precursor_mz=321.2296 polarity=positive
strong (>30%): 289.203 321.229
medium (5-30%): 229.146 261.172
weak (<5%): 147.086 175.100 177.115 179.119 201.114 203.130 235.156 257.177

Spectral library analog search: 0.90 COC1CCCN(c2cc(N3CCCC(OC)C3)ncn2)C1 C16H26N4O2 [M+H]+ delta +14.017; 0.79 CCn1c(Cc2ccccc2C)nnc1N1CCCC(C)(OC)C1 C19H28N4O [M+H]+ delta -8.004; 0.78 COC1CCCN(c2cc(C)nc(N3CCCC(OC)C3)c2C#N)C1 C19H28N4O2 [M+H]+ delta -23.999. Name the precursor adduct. [M+H]+. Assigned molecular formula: C17H28N4O2. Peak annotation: 289.203 C16H25N4O+, 261.172 C14H21N4O+, 257.177 C15H21N4+, 235.156 C12H19N4O+, 229.146 C13H17N4+, 203.130 C11H15N4+, 201.114 C11H13N4+. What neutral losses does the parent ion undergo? CH4O (methanol) to 289.203. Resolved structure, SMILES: COC1CCCN(c2ncnc(N3CCCC(OC)C3)c2C)C1. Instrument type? Bruker timsTOF Pro 2. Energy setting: 20/40/60 eV combined. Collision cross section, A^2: 176.8.
